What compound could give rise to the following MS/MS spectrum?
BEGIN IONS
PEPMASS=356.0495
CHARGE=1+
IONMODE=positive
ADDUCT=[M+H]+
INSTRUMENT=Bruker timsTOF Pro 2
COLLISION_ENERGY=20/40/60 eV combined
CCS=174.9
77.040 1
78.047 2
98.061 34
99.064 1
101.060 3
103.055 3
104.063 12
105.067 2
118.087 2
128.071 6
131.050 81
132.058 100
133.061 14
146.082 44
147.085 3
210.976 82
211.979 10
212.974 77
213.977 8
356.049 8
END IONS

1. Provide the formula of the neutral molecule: C15H18BrNO4
2. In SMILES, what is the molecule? O=C(NC1CCOc2c(Br)cccc21)C1(O)CCOCC1
